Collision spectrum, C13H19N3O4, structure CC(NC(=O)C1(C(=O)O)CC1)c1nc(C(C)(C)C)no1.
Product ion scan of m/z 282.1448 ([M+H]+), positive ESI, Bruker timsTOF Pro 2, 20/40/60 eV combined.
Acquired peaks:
m/z 95.0132: 36 (C5H3O2+) | 112.0393: 4 (C5H6NO2+) | 113.0238: 64 (C5H5O3+) | 125.1073: 6 (C7H13N2+) | 127.0866: 5 (C6H11N2O+) | 138.0555: 11 (C7H8NO2+) | 153.1028: 29 (C8H13N2O+) | 156.0659: 100 (C7H10NO3+) | 170.1291: 10 (C8H16N3O+) | 184.0608: 11 | 264.1340: 26 (C13H18N3O3+) | 282.1452: 55 (C13H20N3O4+).
CCS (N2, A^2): 165.9
